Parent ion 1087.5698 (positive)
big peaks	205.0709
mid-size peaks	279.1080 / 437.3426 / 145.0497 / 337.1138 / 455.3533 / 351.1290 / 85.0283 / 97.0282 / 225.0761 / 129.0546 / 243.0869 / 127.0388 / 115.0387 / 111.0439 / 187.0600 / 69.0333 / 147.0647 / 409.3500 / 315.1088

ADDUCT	[M+H]+
NEUTRAL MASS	1086.5611
FORMULA	C54H86O22
CLASS	Prenol lipids / Terpene glycosides
GROUPS	carboxylic acid; ester; alcohol; glycoside
SMILES	CC(=O)OC1C(O)COC(OC2C(C)OC(OC3C(OC4C(OC5CCC6(C)C(CCC7(C)C6CC=C6C8CC(C)(C)CCC8(C(=O)O)CCC67C)C5(C)CO)OC(CO)C(O)C4O)OCC(O)C3O)C(O)C2O)C1O
INSTRUMENT	Orbitrap ID-X
COLLISION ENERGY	stepped or merged NCE 15/20/60
